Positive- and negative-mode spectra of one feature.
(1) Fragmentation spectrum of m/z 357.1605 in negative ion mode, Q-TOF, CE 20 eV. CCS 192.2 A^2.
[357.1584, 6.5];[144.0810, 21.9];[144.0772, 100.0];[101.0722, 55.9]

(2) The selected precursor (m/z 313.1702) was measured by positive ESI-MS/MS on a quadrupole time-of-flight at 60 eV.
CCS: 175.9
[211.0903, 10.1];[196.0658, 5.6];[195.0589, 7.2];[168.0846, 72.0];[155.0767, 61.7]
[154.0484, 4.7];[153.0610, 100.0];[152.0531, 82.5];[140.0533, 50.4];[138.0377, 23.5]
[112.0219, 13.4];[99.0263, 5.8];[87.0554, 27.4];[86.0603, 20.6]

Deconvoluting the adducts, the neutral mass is 312.1623 from 357.1605 as [M+HCOO]-; 312.1629 from 313.1702 as [M+H]+.
1. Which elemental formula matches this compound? C14H24N4O2S
2. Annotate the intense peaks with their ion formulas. from the [M+HCOO]- precursor, 144.0772 C5H10N3O2-, 101.0722 C4H9N2O-
3. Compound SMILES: CC(=O)NCCNC(=O)NCCc1nc(C(C)(C)C)cs1
